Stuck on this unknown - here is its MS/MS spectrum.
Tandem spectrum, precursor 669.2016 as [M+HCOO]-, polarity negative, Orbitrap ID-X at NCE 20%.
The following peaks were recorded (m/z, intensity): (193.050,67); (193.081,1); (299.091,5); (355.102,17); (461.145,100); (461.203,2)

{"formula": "C29H36O15", "smiles": "c1cc(COC(=O)C=Cc2ccc(OC3OC(CO)C(O)C(O)C3O)c(OC)c2)ccc1OC1OC(CO)C(O)C(O)C1O", "name": "Bletilloside A"}
